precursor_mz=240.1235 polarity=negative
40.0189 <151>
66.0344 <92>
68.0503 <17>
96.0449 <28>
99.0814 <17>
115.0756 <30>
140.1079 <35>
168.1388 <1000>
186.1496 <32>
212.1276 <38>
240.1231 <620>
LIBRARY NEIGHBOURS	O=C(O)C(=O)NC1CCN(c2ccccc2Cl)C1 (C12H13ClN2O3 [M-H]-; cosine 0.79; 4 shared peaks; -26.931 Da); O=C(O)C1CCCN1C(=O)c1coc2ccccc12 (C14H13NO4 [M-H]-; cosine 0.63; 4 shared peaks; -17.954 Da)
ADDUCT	[M-H]-
FORMULA	C12H19NO4
PRECURSOR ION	C12H18NO4-
FRAGMENTS	212.1276 C11H18NO3-, 168.1388 C10H18NO-, 140.1079 C8H14NO-, 66.0344 C4H4N-, 40.0189 C2H2N-
CLASS	Amino acids, peptides, and analogues
SMILES	CCC(C)(C)C(=O)C(=O)N1CCCC1C(=O)O
INSTRUMENT	Orbitrap ID-X, MSn scans merged into one pseudo-MS2
COLLISION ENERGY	merged NCE 20/30/40/60
